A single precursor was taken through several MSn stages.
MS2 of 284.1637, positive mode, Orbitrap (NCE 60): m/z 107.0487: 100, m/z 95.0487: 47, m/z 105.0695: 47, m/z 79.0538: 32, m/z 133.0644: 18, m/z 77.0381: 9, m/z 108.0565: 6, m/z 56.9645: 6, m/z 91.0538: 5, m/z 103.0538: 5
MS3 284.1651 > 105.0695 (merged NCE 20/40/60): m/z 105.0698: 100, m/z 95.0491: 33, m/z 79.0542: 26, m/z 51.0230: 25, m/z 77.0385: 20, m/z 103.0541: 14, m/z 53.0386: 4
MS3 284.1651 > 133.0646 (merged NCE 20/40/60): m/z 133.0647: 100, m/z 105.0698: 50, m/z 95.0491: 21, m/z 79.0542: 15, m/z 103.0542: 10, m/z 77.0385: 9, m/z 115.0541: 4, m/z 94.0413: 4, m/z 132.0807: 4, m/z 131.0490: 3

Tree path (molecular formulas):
C18H22NO2+ -(C10H13NO2)-> C8H9+
C18H22NO2+ -(C9H13NO)-> C9H9O+
{"adduct": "[M+H-H2O]+", "formula": "C18H23NO3", "smiles": "CC(COc1ccccc1)NC(C)C(O)c1ccc(O)cc1", "name": "isoxsuprine"}
